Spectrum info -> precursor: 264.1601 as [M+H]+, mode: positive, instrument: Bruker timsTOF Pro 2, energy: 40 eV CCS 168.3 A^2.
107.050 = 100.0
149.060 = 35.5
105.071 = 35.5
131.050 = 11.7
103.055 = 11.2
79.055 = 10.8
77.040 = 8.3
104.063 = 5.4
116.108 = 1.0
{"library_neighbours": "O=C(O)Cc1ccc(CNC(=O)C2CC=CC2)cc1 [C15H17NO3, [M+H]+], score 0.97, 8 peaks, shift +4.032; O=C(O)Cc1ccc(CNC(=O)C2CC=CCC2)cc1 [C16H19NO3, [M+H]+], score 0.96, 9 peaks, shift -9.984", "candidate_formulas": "C15H21NO3 (+2.6 ppm), C10H22ClN5O (+5.8 ppm), C9H22N5O2P (+6.5 ppm), C13H18FN5 (-6.8 ppm), C8H18FN7O2 (+8.4 ppm); 8 CHNOPSFCl formulas within 10 ppm", "formula": "C15H21NO3", "precursor_ion": "C15H22NO3+", "diagnostic_ions": "77.040 = phenyl", "smiles": "CC(C)(C)CC(=O)NCc1ccc(CC(=O)O)cc1"}
